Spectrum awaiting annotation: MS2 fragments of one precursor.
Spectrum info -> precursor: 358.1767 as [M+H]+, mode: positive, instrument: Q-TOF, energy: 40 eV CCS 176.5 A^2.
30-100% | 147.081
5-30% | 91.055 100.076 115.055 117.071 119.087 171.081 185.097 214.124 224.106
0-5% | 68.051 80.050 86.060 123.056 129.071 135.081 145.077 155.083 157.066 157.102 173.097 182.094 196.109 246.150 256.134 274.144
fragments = 214.124 C14H16NO+; 147.081 C10H11O+; 119.087 C9H11+; 117.071 C9H9+; 91.055 C7H7+
formula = C19H23N3O4
groups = amide; methoxy; benzene ring; pyrrolidine
smiles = COC1CC(c2nnc(C)o2)N(C(=O)COc2ccc3c(c2)CCC3)C1
